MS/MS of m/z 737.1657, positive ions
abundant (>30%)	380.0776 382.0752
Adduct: [2M+Na]+
Formula: C18H16ClN3O3
Instrument: Bruker timsTOF Pro 2
Collision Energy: 20/40/60 eV combined
Ccs: 250.6
